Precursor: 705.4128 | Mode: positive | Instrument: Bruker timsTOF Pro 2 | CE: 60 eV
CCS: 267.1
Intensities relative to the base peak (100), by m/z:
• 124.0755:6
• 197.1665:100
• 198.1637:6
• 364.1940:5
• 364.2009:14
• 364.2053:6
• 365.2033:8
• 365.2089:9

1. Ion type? [2M+Na]+
2. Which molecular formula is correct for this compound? C20H27N3O2
3. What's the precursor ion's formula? C40H54N6NaO4+
4. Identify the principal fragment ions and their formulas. 197.1665 C11H21N2O+; 124.0755 C7H10NO+
5. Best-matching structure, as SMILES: CCN(CC)C(=O)C1CCN(Cc2cc(-c3ccccc3)on2)CC1
